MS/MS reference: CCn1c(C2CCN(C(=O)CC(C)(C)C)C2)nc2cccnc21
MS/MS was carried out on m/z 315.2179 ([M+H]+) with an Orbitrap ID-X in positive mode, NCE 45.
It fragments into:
INTENSE, above 30% of base peak: [188.1185 [C11H14N3+], 217.1452 [C12H17N4+]]
MODERATE, 5-30%: [57.0698 [C4H9+], 71.0854 [C5H11+], 148.0871 [C8H10N3+], 186.1029 [C11H12N3+]]
FAINT, below 5%: [70.0650 [C4H8N+], 99.0804 [C6H11O+], 160.0871 [C9H10N3+]]
